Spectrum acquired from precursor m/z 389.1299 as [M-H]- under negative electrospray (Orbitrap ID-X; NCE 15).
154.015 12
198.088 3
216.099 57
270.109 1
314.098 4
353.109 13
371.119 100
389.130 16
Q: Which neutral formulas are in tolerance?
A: C13H17F3N8O3 (-1.0 ppm), C14H29F2N2O2PS2 (-1.1 ppm), C15H29ClF2N2OS2 (-1.6 ppm), C14H22N4O9 (-3.8 ppm), C16H24FN2O6P (+4.0 ppm); 71 CHNOPSFCl formulas within 5 ppm
Q: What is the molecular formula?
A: C14H22N4O9
Q: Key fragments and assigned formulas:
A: 371.119 C14H19N4O8-, 353.109 C14H17N4O7-, 216.099 C8H14N3O4-
Q: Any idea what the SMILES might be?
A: CC(N)C(=O)NC(CCC(=O)O)C(=O)NC(CC(=O)O)C(=O)NCC(=O)O
Q: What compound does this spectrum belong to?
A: Epitalon
